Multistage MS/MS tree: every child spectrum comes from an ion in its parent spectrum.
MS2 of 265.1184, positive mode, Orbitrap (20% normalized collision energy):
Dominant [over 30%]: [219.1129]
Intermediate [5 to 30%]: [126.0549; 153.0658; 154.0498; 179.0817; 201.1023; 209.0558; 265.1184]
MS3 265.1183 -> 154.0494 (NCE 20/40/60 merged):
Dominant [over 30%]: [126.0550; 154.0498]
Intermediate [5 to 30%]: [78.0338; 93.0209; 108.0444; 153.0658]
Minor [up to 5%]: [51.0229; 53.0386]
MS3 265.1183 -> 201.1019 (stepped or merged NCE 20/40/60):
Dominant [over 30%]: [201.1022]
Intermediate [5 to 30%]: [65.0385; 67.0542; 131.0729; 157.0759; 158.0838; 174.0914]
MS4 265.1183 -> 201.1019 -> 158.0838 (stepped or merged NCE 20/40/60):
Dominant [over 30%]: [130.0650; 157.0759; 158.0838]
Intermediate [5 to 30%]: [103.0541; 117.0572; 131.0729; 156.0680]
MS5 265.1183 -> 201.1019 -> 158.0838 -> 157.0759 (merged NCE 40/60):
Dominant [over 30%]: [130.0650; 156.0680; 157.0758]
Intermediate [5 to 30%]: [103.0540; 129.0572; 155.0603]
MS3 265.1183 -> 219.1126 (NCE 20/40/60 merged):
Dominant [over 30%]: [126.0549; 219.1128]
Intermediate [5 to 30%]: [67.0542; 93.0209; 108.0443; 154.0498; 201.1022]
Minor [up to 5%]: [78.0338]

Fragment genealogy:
C13H17N2O4+ -(C6H9NO)-> C7H8NO3+
C13H17N2O4+ -(CH4O3)-> C12H13N2O+ -(C2H3O)-> C10H10N2+ -(H)-> C10H9N2+
C13H17N2O4+ -(CH2O2)-> C12H15N2O2+
1. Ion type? [M+H]+
2. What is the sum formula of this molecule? C13H16N2O4
3. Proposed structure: COc1ccnc(C(=O)NC(CC2CC2)C(=O)O)c1
